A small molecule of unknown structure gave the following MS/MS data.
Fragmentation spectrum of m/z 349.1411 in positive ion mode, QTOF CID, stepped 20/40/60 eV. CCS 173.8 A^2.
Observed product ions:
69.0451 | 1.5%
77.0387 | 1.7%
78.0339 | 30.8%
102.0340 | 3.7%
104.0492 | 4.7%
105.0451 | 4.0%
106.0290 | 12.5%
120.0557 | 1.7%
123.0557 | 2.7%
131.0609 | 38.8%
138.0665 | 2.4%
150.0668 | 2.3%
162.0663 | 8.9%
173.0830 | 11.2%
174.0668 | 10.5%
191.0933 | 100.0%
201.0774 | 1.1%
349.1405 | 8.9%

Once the [M+H]+ adduct is accounted for, M = 349.1411 - 1.0073 = 348.1338 Da.
Of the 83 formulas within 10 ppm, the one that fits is C18H16N6O2 (+1.0 ppm, RDBE 14).
Top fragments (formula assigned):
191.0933 C9H11N4O+, loss of C9H6N2O
174.0668 C9H8N3O+, loss of C9H9N3O
173.0830 C9H9N4+, loss of C9H8N2O2
162.0663 C8H8N3O+, loss of C10H9N3O
131.0609 C8H7N2+, loss of C10H10N4O2
104.0492 C7H6N+, loss of C11H11N5O2
102.0340 C7H4N+, loss of C11H13N5O2
78.0339 C5H4N+, loss of C13H13N5O2
Give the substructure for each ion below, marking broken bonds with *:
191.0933 *NCCc1noc(-c2ccccn2)n1
162.0663 *Cc1noc(-c2ccccn2)n1
131.0609 *CNc1ccc(C#N)cc1
104.0492 *c1ccc(C#N)cc1
Pretty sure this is N#Cc1ccc(NCC(=O)NCCc2noc(-c3ccccn3)n2)cc1 - formula checks out as C18H16N6O2.
